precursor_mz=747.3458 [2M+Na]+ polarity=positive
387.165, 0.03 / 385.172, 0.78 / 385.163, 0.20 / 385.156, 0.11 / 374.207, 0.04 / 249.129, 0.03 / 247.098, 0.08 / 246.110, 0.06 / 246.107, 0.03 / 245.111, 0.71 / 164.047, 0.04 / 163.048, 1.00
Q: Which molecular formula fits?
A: C18H26N4O2S
Q: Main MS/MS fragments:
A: 163.048 C6H8N2NaO2+
Q: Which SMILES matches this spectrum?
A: CN1CC(NC(=O)N2CCC(c3nc4c(s3)CCCC4)CC2)CC1=O
Q: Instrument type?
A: Bruker timsTOF Pro 2
Q: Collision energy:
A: 60 eV
Q: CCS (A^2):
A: 267.2
